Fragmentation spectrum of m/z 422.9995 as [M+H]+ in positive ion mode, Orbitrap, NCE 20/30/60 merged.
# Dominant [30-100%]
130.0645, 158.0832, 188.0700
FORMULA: C17H15BrN2O4S
SMILES: O=C(O)C(Cc1c[nH]c2ccccc12)NS(=O)(=O)c1ccc(Br)cc1
